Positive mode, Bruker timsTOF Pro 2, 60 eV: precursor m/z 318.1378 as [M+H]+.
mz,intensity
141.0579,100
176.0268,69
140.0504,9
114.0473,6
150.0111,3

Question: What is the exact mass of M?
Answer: 317.1295
Question: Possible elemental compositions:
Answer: C14H23NO5S (+2.6 ppm), C17H20ClN3O (+3.3 ppm), C12H20FN5O2S (-5.2 ppm), C15H24FNOS2 (+6.9 ppm); 40 CHNOPSFCl formulas within 10 ppm
Question: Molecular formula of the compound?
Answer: C17H20ClN3O
Question: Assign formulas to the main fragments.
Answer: 176.0268 C10H7ClN+; 141.0579 C10H7N+; 140.0504 C10H6N+
Question: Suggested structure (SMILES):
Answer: CN(C)C(=O)C1CCN(Cc2ccc(Cl)c3cccnc23)C1
